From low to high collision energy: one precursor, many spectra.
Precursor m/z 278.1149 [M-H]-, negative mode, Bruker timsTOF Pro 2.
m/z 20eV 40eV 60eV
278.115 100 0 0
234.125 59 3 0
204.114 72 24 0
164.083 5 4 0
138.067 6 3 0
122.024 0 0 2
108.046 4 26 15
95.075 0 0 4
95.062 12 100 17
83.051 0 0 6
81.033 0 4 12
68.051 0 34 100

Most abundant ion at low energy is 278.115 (C13H16N3O4-); at high energy it is 68.051 (C4H6N-).
1. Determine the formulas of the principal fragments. 234.125 C12H16N3O2-, 204.114 C11H14N3O-, 108.046 C6H6NO-, 95.062 C5H7N2-, 81.033 C5H5O-, 68.051 C4H6N-
2. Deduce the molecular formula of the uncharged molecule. C13H17N3O4
3. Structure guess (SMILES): Cc1cnn(C)c1C(=O)N1CC2COCC2(C(=O)O)C1
4. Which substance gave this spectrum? rac-(3aR,6aR)-5-(1,4-dimethyl-1H-pyrazole-5-carbonyl)-hexahydro-1H-furo[3,4-c]pyrrole-3a-carboxylic acid
